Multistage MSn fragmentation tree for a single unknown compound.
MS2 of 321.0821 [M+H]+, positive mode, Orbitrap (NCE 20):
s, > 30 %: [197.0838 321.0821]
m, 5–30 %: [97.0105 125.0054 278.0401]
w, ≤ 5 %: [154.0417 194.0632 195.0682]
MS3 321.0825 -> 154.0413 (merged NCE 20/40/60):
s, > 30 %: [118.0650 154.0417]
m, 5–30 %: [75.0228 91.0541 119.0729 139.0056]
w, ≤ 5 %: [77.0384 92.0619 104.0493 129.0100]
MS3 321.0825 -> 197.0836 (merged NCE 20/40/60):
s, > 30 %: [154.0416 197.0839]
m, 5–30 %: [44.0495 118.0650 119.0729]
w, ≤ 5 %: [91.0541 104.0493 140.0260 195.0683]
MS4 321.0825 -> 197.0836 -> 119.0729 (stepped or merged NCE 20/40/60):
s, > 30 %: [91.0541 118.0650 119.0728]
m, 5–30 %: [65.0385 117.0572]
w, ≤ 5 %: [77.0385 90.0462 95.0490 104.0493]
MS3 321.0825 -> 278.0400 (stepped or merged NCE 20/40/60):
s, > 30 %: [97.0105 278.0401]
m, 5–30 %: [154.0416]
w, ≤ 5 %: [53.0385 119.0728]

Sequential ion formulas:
C16H18ClN2OS+ -(C8H9NOS)-> C8H9ClN+
C16H18ClN2OS+ -(C6H4OS)-> C10H14ClN2+ -(C2H5ClN)-> C8H9N+
C16H18ClN2OS+ -(C2H5N)-> C14H13ClNOS+
formula	C16H17ClN2OS
smiles	O=C(Cc1cccs1)N1CCN(c2cccc(Cl)c2)CC1
